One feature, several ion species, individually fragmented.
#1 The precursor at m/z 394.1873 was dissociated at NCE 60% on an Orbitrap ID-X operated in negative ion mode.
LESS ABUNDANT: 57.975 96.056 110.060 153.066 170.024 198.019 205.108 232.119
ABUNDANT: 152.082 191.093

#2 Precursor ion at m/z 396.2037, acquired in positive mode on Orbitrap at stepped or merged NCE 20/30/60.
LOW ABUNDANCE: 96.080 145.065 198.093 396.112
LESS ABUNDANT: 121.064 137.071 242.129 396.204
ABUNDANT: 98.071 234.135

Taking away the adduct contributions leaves 395.1946 from 394.1873 as [M-H]-; 395.1964 from 396.2037 as [M+H]+.
Assigned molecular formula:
C21H25N5O3
Which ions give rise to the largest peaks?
from the [M+H]+ precursor, 242.129 C14H16N3O+; 234.135 C11H16N5O+; 137.071 C7H9N2O+; 121.064 C8H9O+; 98.071 C4H8N3+
Any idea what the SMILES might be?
CCCc1cc(=O)nc(-n2nc(C)cc2NC(=O)CCc2ccc(OC)cc2)[nH]1
